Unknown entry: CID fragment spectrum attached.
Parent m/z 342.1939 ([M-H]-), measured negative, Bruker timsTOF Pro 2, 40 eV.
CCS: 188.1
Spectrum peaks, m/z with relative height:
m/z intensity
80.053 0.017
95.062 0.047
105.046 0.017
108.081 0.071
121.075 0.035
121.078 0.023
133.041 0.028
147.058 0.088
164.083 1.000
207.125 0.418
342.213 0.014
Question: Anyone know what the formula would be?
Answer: C18H25N5O2
Question: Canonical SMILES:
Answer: Cc1c(C2CN(C(=O)c3cc[nH]c3C(C)C)CC2C(N)=O)cnn1C
Question: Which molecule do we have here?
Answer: (3R,4S)-4-(1,5-dimethyl-1H-pyrazol-4-yl)-1-[2-(propan-2-yl)-1H-pyrrole-3-carbonyl]pyrrolidine-3-carboxamide
